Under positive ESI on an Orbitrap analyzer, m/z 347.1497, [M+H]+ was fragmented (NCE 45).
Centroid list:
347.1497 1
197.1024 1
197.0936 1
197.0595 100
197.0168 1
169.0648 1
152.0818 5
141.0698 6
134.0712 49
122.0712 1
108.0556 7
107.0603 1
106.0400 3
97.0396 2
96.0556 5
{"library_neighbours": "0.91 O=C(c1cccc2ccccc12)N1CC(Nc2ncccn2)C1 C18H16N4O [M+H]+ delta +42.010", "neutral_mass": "346.1430", "formula": "C20H18N4O2", "smiles": "O=C(c1ccc(Oc2ccccc2)cc1)N1CC(Nc2ncccn2)C1"}
